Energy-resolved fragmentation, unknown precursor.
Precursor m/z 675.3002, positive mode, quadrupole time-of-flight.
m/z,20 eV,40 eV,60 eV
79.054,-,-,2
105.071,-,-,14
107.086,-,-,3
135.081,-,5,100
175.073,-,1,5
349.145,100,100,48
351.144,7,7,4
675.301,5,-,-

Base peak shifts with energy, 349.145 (C17H26NaO4S+) first, then 135.081 (C9H11O+) at the top of the ramp.
adduct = [2M+Na]+
fragments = 349.145 C17H26NaO4S+; 135.081 C9H11O+; 105.071 C8H9+
formula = C17H26O4S
smiles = O=S(=O)(Cc1cc(C)ccc1OC)CC1(O)CCC(C)CC1
name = 1-{[(2-methoxy-5-methylphenyl)methanesulfonyl]methyl}-4-methylcyclohexan-1-ol
